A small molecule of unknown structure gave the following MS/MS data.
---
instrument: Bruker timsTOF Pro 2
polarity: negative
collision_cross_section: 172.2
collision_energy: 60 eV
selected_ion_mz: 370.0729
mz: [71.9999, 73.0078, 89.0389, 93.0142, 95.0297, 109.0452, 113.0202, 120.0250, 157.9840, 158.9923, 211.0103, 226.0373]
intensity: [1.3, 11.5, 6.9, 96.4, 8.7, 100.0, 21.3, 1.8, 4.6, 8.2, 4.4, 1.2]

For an [M-H]- ion, the uncharged species has mass 370.0729 + 1.0073 = 371.0802 Da.
136 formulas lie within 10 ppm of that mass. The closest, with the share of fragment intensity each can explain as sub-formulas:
C14H21Cl2F2N3S +0.1 ppm, 100%
C15H13N7O3S +0.3 ppm, 100%
C17H16F3NO3S -0.3 ppm, 100%
C13H15F2N7S2 +0.9 ppm, 100%
C14H14F5NO5 +2.6 ppm, 100%
Tie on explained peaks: C17H16F3NO3S vs C15H13N7O3S. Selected C17H16F3NO3S at -0.3 ppm, RDBE 9.
Top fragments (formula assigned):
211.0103 C9H6FNO2S-, loss of C8H9F2O
158.9923 C6H4FO2S-, loss of C11H11F2NO
157.9840 C6H3FO2S-, loss of C11H12F2NO
113.0202 C6H3F2-, loss of C11H12FNO3S
95.0297 C6H4F-, loss of C11H11F2NO3S
93.0142 C6H2F-, loss of C11H13F2NO3S
73.0078 C6H-, loss of C11H14F3NO3S
Thus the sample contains N-[4-(2,4-difluorophenyl)oxan-4-yl]-3-fluorobenzene-1-sulfonamide (C17H16F3NO3S), drawn as O=S(=O)(NC1(c2ccc(F)cc2F)CCOCC1)c1cccc(F)c1.
